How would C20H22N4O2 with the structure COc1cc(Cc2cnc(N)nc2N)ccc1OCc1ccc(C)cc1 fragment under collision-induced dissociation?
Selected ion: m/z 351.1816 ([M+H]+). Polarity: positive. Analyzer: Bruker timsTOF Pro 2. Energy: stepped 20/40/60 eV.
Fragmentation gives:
81.0452	8
110.0595	5
123.0675	40
187.0984	3
203.0934	2
216.1005	6
217.1088	11
228.0770	2
243.0878	3
245.1038	100
351.1822	75
